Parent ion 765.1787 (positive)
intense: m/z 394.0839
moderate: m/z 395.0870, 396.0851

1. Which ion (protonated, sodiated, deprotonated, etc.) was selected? [2M+Na]+
2. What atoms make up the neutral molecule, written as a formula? C18H17N3O4S
3. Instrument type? Bruker timsTOF Pro 2
4. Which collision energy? 60 eV
5. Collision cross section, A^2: 285.1
